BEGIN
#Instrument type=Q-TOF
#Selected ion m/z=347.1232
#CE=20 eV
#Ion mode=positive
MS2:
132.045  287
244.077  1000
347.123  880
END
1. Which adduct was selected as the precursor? [M+H]+
2. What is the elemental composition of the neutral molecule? C18H19FN2O2S
3. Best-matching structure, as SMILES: O=C(Nc1ccccc1CN1CCSCC1)c1ccc(O)cc1F
4. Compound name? 2-fluoro-4-hydroxy-N-{2-[(thiomorpholin-4-yl)methyl]phenyl}benzamide
